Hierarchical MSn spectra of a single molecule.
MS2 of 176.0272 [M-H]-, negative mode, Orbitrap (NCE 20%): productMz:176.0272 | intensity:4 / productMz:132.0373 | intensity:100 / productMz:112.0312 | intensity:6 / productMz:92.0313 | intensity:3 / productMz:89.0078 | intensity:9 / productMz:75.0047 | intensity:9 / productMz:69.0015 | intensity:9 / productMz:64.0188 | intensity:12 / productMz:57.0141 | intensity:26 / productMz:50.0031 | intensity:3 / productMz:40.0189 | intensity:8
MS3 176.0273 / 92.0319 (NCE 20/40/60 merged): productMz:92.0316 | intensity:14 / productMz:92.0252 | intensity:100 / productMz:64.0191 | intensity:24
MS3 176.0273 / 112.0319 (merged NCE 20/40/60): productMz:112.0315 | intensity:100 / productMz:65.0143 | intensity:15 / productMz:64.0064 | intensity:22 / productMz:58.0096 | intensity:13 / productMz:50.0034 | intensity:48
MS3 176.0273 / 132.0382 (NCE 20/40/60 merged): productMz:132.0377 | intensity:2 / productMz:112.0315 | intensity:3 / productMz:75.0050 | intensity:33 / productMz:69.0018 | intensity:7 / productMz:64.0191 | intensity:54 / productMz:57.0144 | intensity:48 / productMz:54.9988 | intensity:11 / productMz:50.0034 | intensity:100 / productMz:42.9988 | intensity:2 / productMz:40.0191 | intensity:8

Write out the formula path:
C5H4F2N3O2-, minus CHFO2 gives C4H3FN3-
C5H4F2N3O2-, minus CO2 gives C4H4F2N3-
- Empirical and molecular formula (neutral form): C5H5F2N3O2
- Assigned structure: c1(C(=O)O)nnn(C)c1C(F)F
